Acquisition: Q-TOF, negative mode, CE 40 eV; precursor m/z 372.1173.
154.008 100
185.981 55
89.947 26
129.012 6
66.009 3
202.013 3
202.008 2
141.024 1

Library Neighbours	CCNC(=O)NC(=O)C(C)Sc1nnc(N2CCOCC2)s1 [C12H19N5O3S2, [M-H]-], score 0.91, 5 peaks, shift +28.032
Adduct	[M-H]-
Neutral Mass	373.1242
Formula	C14H23N5O3S2
Fragments	185.981 C5H4N3OS2-, 154.008 C5H4N3OS-, 129.012 C4H5N2OS-
Smiles	CC(Sc1nnc(N2CCOCC2)s1)C(=O)NC(=O)NC(C)(C)C
